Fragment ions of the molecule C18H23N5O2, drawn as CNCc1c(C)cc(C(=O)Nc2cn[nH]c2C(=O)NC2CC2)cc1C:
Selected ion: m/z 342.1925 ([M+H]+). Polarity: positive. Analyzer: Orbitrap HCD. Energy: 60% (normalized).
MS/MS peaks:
254.0921/53.9
161.0833/26.1
146.0723/45.3
145.0759/13.3
145.0645/100.0
136.0138/34.8
135.0801/60.1
133.0644/75.4
123.0799/14.9
119.0852/33.7
118.0774/80.6
117.0696/61.1
115.0538/24.6
110.0347/11.4
105.0695/11.2
91.0538/25.3
42.0337/11.0
